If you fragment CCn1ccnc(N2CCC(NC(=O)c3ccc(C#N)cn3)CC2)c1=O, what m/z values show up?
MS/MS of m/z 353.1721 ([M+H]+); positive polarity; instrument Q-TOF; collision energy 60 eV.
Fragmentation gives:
S, over 30%: 97.0401 [C4H5N2O+], 124.0509 [C5H6N3O+], 150.0666 [C7H8N3O+], 152.0821 [C7H10N3O+]
M, 5 to 30%: 69.0447 [C3H5N2+], 79.0290 [C4H3N2+], 103.0293 [C6H3N2+], 112.0509, 123.0556 [C6H7N2O+], 125.0712 [C6H9N2O+], 162.0670 [C8H8N3O+], 178.0976 [C9H12N3O+]
CCS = 190.9
